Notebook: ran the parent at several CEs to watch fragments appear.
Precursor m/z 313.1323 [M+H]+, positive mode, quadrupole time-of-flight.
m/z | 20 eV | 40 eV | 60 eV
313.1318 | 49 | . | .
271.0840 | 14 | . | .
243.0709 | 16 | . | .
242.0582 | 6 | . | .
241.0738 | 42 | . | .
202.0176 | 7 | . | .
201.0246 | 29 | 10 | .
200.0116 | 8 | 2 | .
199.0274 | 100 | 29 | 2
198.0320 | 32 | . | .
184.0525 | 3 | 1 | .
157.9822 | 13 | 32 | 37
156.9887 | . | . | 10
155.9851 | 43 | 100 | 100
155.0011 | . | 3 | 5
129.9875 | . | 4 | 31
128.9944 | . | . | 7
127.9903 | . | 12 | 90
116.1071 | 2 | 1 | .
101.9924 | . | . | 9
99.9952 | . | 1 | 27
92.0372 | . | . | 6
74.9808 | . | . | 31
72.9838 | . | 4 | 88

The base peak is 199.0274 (C8H8ClN2O2+) when the collision energy is low and 155.9851 (C6H3ClNO2+) when it is high.
Fragments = 271.0840 C12H16ClN2O3+; 241.0738 C11H14ClN2O2+; 199.0274 C8H8ClN2O2+; 198.0320 C9H9ClNO2+; 155.9851 C6H3ClNO2+; 127.9903 C5H3ClNO+; 99.9952 C4H3ClN+
Formula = C15H21ClN2O3
Smiles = n1cc(C(=O)N2CCOCC2(C)C)cc(Cl)c1OC(C)C
